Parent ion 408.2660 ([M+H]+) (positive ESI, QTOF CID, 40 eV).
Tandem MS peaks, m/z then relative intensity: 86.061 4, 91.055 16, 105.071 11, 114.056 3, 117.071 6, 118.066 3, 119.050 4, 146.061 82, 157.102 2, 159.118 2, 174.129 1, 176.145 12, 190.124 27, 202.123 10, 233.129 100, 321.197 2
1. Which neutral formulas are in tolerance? C25H33N3O2 (+3.6 ppm), C17H34F5N3O2 (+3.9 ppm), C30H33N (-6.3 ppm), C18H38FN5S2 (+8.5 ppm), C19H38ClN3O4 (+8.9 ppm); 39 CHNOPSFCl formulas within 10 ppm
2. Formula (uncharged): C25H33N3O2
3. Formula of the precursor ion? C25H34N3O2+
4. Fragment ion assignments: 233.129 C13H17N2O2+; 202.123 C13H16NO+; 190.124 C12H16NO+; 176.145 C12H18N+; 146.061 C9H8NO+; 117.071 C9H9+; 105.071 C8H9+; 91.055 C7H7+
5. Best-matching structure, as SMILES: O=C(NCc1ccccc1CN1CCOCC1)N1CCC(Cc2ccccc2)CC1
